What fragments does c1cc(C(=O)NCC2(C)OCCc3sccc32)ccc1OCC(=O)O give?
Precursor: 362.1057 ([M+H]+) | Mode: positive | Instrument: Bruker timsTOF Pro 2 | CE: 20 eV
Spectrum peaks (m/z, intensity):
BEGIN PEAKS
111.027 10 = C6H7S+
149.043 11 = C9H9S+
166.070 17 = C9H12NS+
167.053 5 = C9H11OS+
179.035 100 = C9H7O4+
196.061 10 = C9H10NO4+
344.094 2 = C18H18NO4S+
362.106 41 = C18H20NO5S+
END PEAKS
Ion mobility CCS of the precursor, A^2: 185.4
